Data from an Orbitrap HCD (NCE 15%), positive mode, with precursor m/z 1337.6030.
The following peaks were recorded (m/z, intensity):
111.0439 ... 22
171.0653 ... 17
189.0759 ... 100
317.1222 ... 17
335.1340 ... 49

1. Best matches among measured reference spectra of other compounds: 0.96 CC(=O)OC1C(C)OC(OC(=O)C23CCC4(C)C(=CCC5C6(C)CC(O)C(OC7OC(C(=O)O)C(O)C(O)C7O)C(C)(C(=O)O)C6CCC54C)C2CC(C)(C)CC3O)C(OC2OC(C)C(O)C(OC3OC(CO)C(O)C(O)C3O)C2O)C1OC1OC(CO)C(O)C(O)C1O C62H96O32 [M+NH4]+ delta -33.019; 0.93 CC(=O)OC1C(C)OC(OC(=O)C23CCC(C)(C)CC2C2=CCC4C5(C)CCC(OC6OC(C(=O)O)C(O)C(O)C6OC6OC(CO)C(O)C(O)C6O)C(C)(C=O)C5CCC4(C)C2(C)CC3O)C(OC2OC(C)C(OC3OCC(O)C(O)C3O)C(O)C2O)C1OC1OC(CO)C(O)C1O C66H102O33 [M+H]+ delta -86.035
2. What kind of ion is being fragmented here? [M+H]+
3. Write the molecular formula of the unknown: C62H96O31
4. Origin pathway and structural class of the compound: Terpenoids / Triterpenoids / Oleanane triterpenoids
5. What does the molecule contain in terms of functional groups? carboxylic acid, ester, alcohol, glycoside
6. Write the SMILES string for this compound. CC(=O)OC1C(C)OC(OC(=O)C23CCC(C)(C)CC2C2=CCC4C5(C)CC(O)C(OC6OC(C(=O)O)C(O)C(O)C6O)C(C)(C(=O)O)C5CCC4(C)C2(C)CC3)C(OC2OC(C)C(O)C(OC3OC(CO)C(O)C(O)C3O)C2O)C1OC1OC(CO)C(O)C(O)C1O
7. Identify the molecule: Herniariasaponin 3
